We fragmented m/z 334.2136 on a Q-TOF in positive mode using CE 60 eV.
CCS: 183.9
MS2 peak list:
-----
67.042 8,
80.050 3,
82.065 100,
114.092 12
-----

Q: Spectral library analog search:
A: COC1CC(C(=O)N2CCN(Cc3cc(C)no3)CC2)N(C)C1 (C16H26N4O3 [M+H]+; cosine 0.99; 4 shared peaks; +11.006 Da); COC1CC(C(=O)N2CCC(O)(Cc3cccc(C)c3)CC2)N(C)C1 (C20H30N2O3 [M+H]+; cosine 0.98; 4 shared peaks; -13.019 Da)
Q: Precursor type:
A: [M+H]+
Q: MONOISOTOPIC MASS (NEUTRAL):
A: 333.2052
Q: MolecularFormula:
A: C18H27N3O3
Q: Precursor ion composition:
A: C18H28N3O3+
Q: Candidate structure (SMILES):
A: C1C(OC)CC(C(=O)N2CCN(c3ccccc3OC)CC2)N1C
